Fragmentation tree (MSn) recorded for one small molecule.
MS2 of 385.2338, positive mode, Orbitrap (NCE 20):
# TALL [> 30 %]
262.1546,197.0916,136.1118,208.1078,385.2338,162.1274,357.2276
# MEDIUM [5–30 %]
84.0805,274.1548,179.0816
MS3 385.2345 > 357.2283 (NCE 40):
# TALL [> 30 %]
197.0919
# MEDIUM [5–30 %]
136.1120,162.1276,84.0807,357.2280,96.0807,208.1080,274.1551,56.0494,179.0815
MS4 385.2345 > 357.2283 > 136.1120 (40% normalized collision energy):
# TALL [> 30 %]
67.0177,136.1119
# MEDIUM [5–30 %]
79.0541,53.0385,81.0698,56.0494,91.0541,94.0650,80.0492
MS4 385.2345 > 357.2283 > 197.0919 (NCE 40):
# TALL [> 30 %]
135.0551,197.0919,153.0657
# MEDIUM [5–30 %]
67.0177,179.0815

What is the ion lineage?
C20H29N6O2+ -(N2)-> C20H29N4O2+
ADDUCT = [M+H]+
FORMULA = C20H28N6O2
SMILES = CC1Cc2c(C(=O)N3CCC(n4nnc5c4CCCC5)CC3)n[nH]c2C(C)O1
